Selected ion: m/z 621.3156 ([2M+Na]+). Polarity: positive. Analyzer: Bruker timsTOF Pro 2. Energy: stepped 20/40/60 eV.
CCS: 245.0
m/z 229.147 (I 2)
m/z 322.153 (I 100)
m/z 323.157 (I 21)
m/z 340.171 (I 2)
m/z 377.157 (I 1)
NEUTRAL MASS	299.1634
FORMULA	C17H21N3O2
FRAGMENTS	322.153 C17H21N3NaO2+
